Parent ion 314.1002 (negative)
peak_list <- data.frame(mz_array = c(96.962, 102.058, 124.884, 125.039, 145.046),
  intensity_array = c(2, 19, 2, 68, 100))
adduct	[M-H]-
neutral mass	315.1082
formula	C15H16F3NO3
rdbe	7
smiles	CC(CNC(=O)C1CC1c1ccc(C(F)(F)F)cc1)C(=O)O
name	2-methyl-3-({2-[4-(trifluoromethyl)phenyl]cyclopropyl}formamido)propanoic acid
instrument	Bruker timsTOF Pro 2
collision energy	60 eV
ccs	180.5
